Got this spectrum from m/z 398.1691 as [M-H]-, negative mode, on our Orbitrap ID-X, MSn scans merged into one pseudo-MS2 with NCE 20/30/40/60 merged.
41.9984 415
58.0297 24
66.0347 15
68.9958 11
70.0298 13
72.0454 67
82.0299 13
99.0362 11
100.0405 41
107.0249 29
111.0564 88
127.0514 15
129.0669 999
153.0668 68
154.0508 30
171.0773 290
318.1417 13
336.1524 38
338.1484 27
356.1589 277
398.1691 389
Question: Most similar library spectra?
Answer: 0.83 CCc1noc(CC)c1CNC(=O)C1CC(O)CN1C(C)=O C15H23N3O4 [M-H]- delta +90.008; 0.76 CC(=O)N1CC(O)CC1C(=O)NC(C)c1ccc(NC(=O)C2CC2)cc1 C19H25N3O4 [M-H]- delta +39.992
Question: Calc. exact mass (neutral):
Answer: 399.1770
Question: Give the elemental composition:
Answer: C19H24F3N3O3
Question: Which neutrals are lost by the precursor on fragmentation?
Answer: C2H2O (ketene) to 356.1589
Question: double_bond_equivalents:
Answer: 8
Question: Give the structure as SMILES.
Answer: N1(C(C)=O)CC(O)CC1C(=O)NC1CN(CC(F)(F)F)CC1c1ccccc1
